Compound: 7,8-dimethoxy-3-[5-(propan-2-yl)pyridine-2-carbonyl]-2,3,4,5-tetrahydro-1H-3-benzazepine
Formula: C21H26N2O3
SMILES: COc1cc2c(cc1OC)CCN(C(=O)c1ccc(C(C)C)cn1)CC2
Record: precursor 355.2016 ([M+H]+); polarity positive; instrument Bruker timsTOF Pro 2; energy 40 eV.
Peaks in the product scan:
77.0397;0.03[C6H5+] 91.0555;0.05[C7H7+] 93.0710;0.13[C7H9+] 103.0554;0.02[C8H7+] 120.0817;1.00[C8H10N+] 138.0923;0.11 148.0772;0.11[C9H10NO+] 160.0893;0.04[C11H12O+] 176.0842;0.04[C11H12O2+] 191.1075;0.04[C12H15O2+] 206.1188;0.03[C12H16NO2+] 355.2033;0.06[C21H27N2O3+]
